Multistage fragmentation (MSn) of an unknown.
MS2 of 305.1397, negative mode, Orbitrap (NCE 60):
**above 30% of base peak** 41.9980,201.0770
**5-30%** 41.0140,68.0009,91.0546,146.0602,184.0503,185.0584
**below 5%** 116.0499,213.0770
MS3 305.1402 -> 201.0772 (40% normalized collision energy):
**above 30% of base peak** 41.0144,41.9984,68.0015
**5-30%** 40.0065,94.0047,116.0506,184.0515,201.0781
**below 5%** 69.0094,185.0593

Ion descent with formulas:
C18H17N4O- -(C8H8)-> C10H9N4O-
So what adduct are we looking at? [M-H]-. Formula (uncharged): C18H18N4O. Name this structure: 6-benzyl-3-(phenethylamino)-1,2,4-triazin-5(4H)-one. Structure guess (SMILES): O=c1nc(NCCc2ccccc2)[nH]nc1Cc1ccccc1.
